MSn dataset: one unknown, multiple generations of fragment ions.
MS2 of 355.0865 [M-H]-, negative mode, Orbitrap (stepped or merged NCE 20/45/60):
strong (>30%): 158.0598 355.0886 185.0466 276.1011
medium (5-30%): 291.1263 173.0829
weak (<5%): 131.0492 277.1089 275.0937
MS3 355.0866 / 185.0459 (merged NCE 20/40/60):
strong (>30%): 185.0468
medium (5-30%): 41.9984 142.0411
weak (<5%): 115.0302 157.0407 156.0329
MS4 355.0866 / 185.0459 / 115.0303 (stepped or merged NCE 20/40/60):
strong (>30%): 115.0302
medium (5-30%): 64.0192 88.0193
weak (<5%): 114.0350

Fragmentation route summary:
C17H15N4O3S-, minus C8H10O2S gives C9H5N4O-
- What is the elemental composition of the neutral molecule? C17H16N4O3S
- Give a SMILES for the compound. CS(=O)(=O)Cc1ccc(C(=O)Nc2cccc(-c3ncn[nH]3)c2)cc1
